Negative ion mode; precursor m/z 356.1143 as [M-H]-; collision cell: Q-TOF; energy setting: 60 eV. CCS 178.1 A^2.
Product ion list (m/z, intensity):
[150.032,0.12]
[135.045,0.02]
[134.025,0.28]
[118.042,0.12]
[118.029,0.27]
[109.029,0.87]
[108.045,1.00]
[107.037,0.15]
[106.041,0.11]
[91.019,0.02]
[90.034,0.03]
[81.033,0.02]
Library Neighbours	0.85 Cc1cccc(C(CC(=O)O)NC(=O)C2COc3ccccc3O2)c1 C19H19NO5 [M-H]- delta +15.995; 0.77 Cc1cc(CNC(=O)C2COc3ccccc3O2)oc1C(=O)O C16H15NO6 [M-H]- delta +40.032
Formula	C19H19NO6
Fragments	134.025 C7H4NO2-, 118.029 C7H4NO-, 109.029 C6H5O2-
Smiles	COc1cc(C(=O)O)ccc1CCNC(=O)C1COc2ccccc2O1
